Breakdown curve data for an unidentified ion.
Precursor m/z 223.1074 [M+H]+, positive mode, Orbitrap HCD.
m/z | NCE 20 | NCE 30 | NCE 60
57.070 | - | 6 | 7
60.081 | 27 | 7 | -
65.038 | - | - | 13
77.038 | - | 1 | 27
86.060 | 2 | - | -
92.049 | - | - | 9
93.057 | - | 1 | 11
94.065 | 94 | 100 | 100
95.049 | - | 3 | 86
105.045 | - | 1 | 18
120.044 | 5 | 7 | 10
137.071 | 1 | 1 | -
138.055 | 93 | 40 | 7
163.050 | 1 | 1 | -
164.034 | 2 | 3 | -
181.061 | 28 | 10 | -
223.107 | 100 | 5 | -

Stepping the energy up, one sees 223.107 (C11H15N2O3+) lose its lead to 94.065 (C6H8N+).
Fragments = 181.061 C8H9N2O3+; 138.055 C7H8NO2+; 120.044 C7H6NO+; 105.045 C6H5N2+; 95.049 C6H7O+; 94.065 C6H8N+; 93.057 C6H7N+; 77.038 C6H5+
Formula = C11H14N2O3
Smiles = CC(C)NC(=O)Nc1ccc(C(=O)O)cc1
